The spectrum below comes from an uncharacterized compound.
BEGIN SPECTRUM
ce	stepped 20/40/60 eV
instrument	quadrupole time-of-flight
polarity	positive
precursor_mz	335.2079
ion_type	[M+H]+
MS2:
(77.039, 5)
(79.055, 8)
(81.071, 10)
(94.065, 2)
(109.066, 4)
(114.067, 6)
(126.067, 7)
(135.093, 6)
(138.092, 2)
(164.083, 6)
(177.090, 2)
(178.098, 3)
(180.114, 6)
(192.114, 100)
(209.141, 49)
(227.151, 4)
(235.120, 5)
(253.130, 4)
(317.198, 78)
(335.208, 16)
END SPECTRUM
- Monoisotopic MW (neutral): 334.2005
- What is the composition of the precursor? C17H27N4O3+
- Base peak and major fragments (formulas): 317.198 C17H25N4O2+; 209.141 C10H17N4O+; 192.114 C10H14N3O+; 180.114 C9H14N3O+; 164.083 C8H10N3O+; 126.067 C5H8N3O+; 81.071 C6H9+; 79.055 C6H7+
- Which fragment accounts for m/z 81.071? C6H9+
- What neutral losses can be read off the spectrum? H2O (water) to 317.198
- Which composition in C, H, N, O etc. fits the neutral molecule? C17H26N4O3
- What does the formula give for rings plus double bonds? 7
- Detected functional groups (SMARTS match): amide, alcohol
- Output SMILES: Cn1nc(C2CC(O)C(CNC(=O)C=C3CCCC3)C2)n(C)c1=O
